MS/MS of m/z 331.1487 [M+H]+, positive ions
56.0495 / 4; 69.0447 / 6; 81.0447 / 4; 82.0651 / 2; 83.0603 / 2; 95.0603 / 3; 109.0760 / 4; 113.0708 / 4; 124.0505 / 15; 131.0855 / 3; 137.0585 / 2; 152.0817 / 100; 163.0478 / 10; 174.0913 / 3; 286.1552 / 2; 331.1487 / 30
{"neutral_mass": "330.1416", "candidate_formulas": "C13H17F3N6O (-0.5 ppm), C16H27O3PS (-1.3 ppm), C18H19F5 (+2.2 ppm); 29 CHNOPSFCl formulas within 5 ppm", "formula": "C13H17F3N6O", "precursor_ion": "C13H18F3N6O+", "smiles": "CCc1nn(C)cc1NC(=O)NCc1cc(C(F)(F)F)nn1C", "name": "3-(3-ethyl-1-methyl-1H-pyrazol-4-yl)-1-{[1-methyl-3-(trifluoromethyl)-1H-pyrazol-5-yl]methyl}urea", "instrument": "Orbitrap ID-X", "collision_energy": "merged NCE 20/30/60"}
